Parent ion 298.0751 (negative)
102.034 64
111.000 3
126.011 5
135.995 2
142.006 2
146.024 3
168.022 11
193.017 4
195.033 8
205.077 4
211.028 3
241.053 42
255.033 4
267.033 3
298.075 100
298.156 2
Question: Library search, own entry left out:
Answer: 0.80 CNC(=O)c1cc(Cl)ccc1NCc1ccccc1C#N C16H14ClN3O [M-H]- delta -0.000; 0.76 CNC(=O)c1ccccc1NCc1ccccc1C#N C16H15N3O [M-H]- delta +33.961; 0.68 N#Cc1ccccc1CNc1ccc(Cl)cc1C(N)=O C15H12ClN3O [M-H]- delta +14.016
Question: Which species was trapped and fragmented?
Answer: [M-H]-
Question: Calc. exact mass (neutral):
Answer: 299.0825
Question: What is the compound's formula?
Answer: C16H14ClN3O
Question: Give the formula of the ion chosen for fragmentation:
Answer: C16H13ClN3O-
Question: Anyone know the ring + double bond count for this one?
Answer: 11
Question: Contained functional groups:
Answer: amide; aniline nitrogen; nitrile; benzene ring; aryl chloride
Question: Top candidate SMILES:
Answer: CNC(=O)c1cc(Cl)ccc1NCc1ccc(C#N)cc1
Question: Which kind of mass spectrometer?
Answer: Orbitrap ID-X
Question: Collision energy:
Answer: NCE 20/30/60 merged
